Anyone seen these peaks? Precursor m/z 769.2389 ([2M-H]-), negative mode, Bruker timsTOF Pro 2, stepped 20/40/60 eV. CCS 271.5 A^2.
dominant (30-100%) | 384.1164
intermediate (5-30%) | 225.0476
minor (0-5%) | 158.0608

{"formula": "C20H17F2N3O3", "smiles": "CC(NC(=O)c1cc2c(OC(F)F)cccc2[nH]1)c1ccc2c(c1)CC(=O)N2"}
